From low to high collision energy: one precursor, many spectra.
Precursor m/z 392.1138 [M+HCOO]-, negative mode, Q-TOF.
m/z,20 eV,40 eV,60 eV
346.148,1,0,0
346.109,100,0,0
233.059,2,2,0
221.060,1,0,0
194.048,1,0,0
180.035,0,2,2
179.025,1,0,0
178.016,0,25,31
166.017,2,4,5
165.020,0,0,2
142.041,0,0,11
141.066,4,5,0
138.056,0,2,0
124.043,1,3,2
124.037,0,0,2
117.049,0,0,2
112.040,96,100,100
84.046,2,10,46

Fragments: 346.109 C16H17ClN5O2-, 178.016 C8H5ClN3-, 142.041 C8H4N3-, 84.046 C4H6NO-
Formula: C16H18ClN5O2
Name: 1-[1-(5-chloro-3-cyano-4-methylpyridin-2-yl)azetidin-3-yl]-N-methyl-5-oxopyrrolidine-3-carboxamide
Smiles: CNC(=O)C1CC(=O)N(C2CN(c3ncc(Cl)c(C)c3C#N)C2)C1
